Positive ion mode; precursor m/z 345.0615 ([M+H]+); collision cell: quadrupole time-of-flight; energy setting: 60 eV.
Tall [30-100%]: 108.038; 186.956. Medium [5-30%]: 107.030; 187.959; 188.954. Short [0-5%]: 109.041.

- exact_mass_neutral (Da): 344.0536
- Parent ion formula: C14H19BrFN2O2+
- Molecular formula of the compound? C14H18BrFN2O2
- What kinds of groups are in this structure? amide, methoxy, tertiary amine, benzene ring, pyrrolidine, aryl fluoride, aryl bromide
- Candidate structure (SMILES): COCC1(C(N)=O)CCCN1Cc1cccc(Br)c1F
